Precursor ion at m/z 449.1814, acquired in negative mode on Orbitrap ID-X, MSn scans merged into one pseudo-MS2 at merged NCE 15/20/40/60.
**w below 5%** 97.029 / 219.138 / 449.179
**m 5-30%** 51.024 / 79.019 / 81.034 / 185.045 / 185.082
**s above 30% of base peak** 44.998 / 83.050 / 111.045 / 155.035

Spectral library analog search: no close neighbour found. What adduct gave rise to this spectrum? [M+HCOO]-. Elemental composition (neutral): C22H28O7. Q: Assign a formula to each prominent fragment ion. 155.035 C7H7O4-, 111.045 C6H7O2-, 83.050 C5H7O-, 81.034 C5H5O-, 44.998 CHO2-. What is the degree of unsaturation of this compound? 9. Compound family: Naphthofurans. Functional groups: ester, lactone, alcohol, methoxy. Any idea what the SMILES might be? COC(=O)C=CC=CC(=O)OC1C=C2COC(=O)C2(O)C2(C)CCCC(C)(C)C12.
